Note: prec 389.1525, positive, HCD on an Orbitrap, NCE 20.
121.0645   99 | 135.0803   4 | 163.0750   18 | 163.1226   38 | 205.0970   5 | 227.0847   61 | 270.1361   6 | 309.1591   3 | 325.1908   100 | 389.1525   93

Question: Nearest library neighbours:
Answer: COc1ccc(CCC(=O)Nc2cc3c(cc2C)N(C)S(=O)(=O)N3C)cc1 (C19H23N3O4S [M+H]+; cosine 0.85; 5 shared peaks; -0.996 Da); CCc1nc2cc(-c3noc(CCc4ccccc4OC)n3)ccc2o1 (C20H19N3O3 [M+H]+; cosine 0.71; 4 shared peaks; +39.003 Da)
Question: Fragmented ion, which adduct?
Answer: [M+H]+
Question: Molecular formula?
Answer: C20H24N2O4S
Question: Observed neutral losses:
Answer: O2S (sulfur dioxide) to 325.1908
Question: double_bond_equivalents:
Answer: 10
Question: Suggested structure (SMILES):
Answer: COc1ccc(CCC(=O)Nc2ccc(N3CCCCS3(=O)=O)cc2)cc1
